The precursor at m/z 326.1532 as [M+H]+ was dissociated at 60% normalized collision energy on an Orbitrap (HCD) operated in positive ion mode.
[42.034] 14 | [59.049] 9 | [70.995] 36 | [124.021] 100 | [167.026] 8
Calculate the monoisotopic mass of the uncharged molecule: 325.1460
Formula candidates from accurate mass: C15H23N3O3S (-0.3 ppm), C13H25F2N3S2 (+0.4 ppm), C14H25ClFNO4 (+1.0 ppm), C9H24N7O2PS (+2.9 ppm), C10H18F3N7O2 (-4.6 ppm); 16 CHNOPSFCl formulas within 5 ppm
Molecular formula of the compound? C15H23N3O3S
MS2 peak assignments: 124.021 C6H6NS+, 59.049 C3H7O+, 42.034 C2H4N+
Structure, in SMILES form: COC(C)c1nc(CNC(=O)N2CCC3(CCO3)CC2)cs1
